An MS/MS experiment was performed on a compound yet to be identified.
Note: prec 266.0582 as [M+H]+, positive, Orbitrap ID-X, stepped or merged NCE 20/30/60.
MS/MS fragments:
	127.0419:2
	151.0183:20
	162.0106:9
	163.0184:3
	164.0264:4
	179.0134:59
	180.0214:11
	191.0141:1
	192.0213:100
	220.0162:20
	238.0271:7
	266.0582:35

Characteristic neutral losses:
C2H4 (ethylene) to 238.0271; C2H6O (ethanol) to 220.0162; C3H6O2 (C3H6O2 (methyl acetate or propionic acid)) to 192.0213
Neutral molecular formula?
C13H12ClNO3
Compound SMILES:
c12cccnc1c(OCC(=O)OCC)ccc2Cl
